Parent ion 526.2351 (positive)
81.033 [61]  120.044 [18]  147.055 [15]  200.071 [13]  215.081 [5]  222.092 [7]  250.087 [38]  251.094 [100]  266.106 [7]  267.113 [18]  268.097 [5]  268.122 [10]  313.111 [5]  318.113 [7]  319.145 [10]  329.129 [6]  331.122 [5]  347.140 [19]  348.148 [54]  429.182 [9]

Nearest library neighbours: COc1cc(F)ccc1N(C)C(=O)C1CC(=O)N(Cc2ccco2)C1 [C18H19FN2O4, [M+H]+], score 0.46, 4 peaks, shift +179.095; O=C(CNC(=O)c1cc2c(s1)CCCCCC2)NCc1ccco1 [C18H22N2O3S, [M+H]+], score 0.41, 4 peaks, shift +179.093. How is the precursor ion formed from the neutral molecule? [M+H]+. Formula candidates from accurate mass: C32H35N3S2 (+1.1 ppm), C24H36F5N3S2 (+1.4 ppm), C31H31N3O5 (+2.8 ppm), C18H39ClF2N5O6P (-3.1 ppm), C24H34ClF2N7S (+4.8 ppm); 155 CHNOPSFCl formulas within 5 ppm. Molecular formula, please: C31H31N3O5. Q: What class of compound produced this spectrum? Diazanaphthalenes / Benzodiazines. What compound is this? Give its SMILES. c1(CN2C(=O)c3ccccc3NC2c2ccc(OC)c(COc3c(C)cc(NC(C)=O)cc3C)c2)ccco1. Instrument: Orbitrap ID-X. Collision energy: NCE 30.
